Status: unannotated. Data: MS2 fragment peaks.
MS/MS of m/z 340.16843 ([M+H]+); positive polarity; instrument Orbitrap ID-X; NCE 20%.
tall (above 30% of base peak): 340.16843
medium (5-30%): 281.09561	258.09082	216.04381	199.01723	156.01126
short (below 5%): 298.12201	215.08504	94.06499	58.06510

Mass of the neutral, [M+H]+ basis: 340.16843 - 1.0073 = 339.1612 Da
20 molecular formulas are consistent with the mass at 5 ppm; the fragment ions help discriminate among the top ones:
C15H27ClFNO4 -0.3 ppm, 72%
C16H25N3O3S -1.5 ppm, 100%
C14H19F2N7O -2.2 ppm, 100%
C16H22F5NO -3.0 ppm, 75%
Equal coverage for C16H25N3O3S and C14H19F2N7O in the MS/MS; the formula we report is C16H25N3O3S (-1.5 ppm, RDBE 6).
Assigned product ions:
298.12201 C13H20N3O3S+, loss of propene (C3H6)
281.09561 C13H17N2O3S+, loss of C3H9N
258.09082 C10H16N3O3S+, loss of C6H10
216.04381 C7H10N3O3S+, loss of C9H16
215.08504 C9H15N2O2S+, loss of C7H11NO
199.01723 C7H7N2O3S+, loss of C9H19N
156.01126 C6H6NO2S+, loss of C10H20N2O
Explained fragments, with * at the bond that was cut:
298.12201 *NS(=O)(=O)c1ccc(NC(=O)NC2CCCCC2)cc1
281.09561 *S(=O)(=O)c1ccc(NC(=O)NC2CCCCC2)cc1
258.09082 *NC(=O)Nc1ccc(S(=O)(=O)NC(C)C)cc1
216.04381 *NC(=O)Nc1ccc(S(=O)(=O)N*)cc1
The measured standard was 4-{[(cyclohexylamino)carbonyl]amino}-N-isopropylbenzenesulfonamide (C16H25N3O3S), SMILES CC(C)NS(=O)(=O)c1ccc(NC(=O)NC2CCCCC2)cc1.
